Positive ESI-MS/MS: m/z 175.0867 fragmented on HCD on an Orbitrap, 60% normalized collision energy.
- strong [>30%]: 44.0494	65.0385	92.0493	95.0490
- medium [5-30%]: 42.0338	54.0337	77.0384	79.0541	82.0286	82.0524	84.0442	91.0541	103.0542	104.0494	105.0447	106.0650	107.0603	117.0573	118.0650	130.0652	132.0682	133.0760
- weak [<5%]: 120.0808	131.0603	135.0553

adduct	[M+H]+
candidate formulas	C10H10N2O (+0.6 ppm)
formula	C10H10N2O
fragments	133.0760 C8H9N2+; 130.0652 C9H8N+; 106.0650 C7H8N+; 92.0493 C6H6N+; 79.0541 C6H7+; 54.0337 C3H4N+; 44.0494 C2H6N+; 42.0338 C2H4N+
class	Azolines / Pyrazolines
np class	Alkaloids > Anthranilic acid alkaloids
groups	lactam, benzene ring
name	edaravone
smiles	CC1=NN(c2ccccc2)C(=O)C1
